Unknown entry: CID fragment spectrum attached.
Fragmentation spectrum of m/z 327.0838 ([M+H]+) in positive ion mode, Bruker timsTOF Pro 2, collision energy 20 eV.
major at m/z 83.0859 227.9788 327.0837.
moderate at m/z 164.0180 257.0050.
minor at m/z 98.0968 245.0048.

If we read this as [M+H]+, the neutral should be 327.0838 - 1.0073 = 326.0765 Da.
Within 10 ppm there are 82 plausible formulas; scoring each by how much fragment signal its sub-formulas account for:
C14H16ClFN4S -0.9 ppm, 100%
C10H15FN2O9 +1.1 ppm, 100%
C14H18N2O3S2 +2.0 ppm, 100%
C10H14F3N4O3P +3.0 ppm, 100%
Tie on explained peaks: C14H18N2O3S2 vs C10H15FN2O9. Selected C14H18N2O3S2 at +2.0 ppm, RDBE 7.
Peak-by-peak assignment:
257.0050 C9H9N2O3S2+, loss of C5H10
245.0048 C8H9N2O3S2+, loss of C6H10
227.9788 C8H6NO3S2+, loss of C6H13N
164.0180 C8H6NOS+, loss of C6H13NO2S
98.0968 C6H12N+, loss of C8H7NO3S2
83.0859 C6H11+, loss of C8H8N2O3S2
Substructures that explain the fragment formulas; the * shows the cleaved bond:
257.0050 *CN(*)S(=O)(=O)c1ccc2c(c1)sc(=O)n2C
245.0048 *N(*)S(=O)(=O)c1ccc2c(c1)sc(=O)n2C
227.9788 *S(=O)(=O)c1ccc2c(c1)sc(=O)n2C
164.0180 *c1ccc2c(c1)sc(=O)n2C
Match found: C14H18N2O3S2 / Cn1c(=O)sc2cc(S(=O)(=O)N3CCCC3(C)C)ccc21
